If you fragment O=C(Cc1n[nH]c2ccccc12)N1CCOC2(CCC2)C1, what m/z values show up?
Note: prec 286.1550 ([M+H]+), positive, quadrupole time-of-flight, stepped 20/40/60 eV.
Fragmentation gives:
77.0393;7% (C6H5+)
100.0766;4% (C5H10NO+)
104.0504;12% (C7H6N+)
110.0971;5% (C7H12N+)
128.1079;27% (C7H14NO+)
131.0611;86% (C8H7N2+)
159.0559;4% (C9H7N2O+)
202.0982;24% (C11H12N3O+)
203.0821;3% (C11H11N2O2+)
268.1454;14% (C16H18N3O+)
286.1555;100% (C16H20N3O2+)
